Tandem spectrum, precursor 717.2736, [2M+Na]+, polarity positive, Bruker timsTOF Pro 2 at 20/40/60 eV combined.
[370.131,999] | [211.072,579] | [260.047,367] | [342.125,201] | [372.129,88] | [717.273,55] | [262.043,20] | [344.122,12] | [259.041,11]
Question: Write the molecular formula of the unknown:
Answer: C16H21N5O2S
Question: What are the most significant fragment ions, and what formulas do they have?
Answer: 370.131 C16H21N5NaO2S+
Question: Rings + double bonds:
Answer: 9
Question: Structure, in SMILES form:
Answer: O=C(Cn1cnnn1)Nc1cccc(CS(=O)C2CCCCC2)c1
Question: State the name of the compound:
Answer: N-{3-[(cyclohexanesulfinyl)methyl]phenyl}-2-(1H-1,2,3,4-tetrazol-1-yl)acetamide
